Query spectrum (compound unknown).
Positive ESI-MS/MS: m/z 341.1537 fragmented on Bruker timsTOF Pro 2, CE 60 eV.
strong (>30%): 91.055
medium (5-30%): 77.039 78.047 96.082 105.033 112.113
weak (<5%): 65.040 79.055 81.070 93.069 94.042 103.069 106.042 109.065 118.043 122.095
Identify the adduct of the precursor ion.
[M+H]+
Formula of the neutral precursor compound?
C16H24N2O4S
Structure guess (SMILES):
COc1ccc(C)cc1S(=O)(=O)N1CCCC(CC(N)=O)CC1
